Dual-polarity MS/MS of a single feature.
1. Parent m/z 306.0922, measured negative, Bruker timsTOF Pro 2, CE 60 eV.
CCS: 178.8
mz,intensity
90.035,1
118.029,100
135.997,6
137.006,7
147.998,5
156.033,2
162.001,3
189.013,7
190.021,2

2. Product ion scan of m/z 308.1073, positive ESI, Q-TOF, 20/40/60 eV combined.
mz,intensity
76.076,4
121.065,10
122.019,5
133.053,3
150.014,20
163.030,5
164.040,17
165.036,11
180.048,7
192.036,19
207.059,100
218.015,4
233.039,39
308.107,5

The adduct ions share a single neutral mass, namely 307.0995 from 306.0922 as [M-H]-, 307.1000 from 308.1073 as [M+H]+.
1. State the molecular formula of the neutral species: C14H17N3O3S
2. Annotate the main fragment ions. from the [M-H]- precursor, 189.013 C9H5N2OS-; 147.998 C6H2N3S-; 135.997 C5H2N3S-
3. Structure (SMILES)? COc1ccc(-c2csc(NC(=O)NC(C)CO)n2)cc1
4. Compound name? 3-(1-hydroxypropan-2-yl)-1-[4-(4-methoxyphenyl)-1,3-thiazol-2-yl]urea
